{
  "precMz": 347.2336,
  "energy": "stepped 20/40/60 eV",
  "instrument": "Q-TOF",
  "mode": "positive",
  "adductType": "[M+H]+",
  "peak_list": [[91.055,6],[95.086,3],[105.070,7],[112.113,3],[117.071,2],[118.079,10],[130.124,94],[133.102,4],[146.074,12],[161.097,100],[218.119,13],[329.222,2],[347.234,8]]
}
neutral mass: 346.2256
fragments: 218.119 C13H16NO2+; 161.097 C11H13O+; 130.124 C7H16NO+
formula: C20H30N2O3
rdbe: 7
groups: amide; alcohol; benzene ring; pyrrolidine
smiles: CCC1C(CO)CCN1C(=O)CNC(=O)c1ccc(C(C)(C)C)cc1
